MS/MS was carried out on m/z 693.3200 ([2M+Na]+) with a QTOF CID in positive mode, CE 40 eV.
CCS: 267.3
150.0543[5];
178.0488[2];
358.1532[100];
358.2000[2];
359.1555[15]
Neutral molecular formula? C17H22FN3O3
Precursor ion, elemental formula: C34H44F2N6NaO6+
Fragmentation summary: 150.0543 C8H8NO2+
Structure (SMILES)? O=C(O)C1CCCN1CC(=O)N1CCN(c2ccc(F)cc2)CC1
